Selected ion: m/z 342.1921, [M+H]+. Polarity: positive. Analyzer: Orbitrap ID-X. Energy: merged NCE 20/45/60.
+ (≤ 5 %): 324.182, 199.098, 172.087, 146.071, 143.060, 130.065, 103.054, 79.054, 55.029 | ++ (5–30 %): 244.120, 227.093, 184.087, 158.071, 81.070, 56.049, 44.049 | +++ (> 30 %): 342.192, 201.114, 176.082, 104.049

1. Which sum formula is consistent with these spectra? C18H23N5O2
2. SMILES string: c1(-c2ccccc2)nnc2n1CCN(C(=O)NC1CCC(O)CC1)C2
